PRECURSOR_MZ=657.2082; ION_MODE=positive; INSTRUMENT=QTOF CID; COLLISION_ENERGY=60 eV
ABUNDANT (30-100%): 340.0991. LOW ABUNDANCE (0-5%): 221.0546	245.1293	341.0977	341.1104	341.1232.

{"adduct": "[2M+Na]+", "formula": "C14H20FNO4S", "rdbe": "5"}
